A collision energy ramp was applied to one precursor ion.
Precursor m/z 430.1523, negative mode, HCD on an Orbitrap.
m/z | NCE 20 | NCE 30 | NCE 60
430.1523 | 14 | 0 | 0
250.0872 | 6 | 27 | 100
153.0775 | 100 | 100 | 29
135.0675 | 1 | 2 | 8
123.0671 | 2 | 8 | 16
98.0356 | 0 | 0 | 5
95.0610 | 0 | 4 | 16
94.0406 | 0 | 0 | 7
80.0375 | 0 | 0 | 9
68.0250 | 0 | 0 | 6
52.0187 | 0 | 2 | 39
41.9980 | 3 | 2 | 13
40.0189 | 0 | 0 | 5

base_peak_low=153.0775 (C6H9N4O-); base_peak_high=250.0872 (C16H12NO2-)
Note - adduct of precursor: [M-H]-. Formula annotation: C23H21N5O4. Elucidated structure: COC(=O)c1cccc(C#Cc2cccc(NC(=O)N3CCn4nnc(CO)c4C3)c2)c1.
